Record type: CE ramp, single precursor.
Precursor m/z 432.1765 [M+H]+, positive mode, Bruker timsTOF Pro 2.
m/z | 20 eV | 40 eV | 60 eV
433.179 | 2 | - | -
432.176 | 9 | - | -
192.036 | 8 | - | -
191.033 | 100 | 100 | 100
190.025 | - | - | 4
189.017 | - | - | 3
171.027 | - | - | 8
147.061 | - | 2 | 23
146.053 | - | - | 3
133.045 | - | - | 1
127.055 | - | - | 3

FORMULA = C22H26FN3O3S
SMILES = O=C(CN1CCN(C(=O)C2CCCO2)CC1)NC(c1ccc(F)cc1)c1cccs1
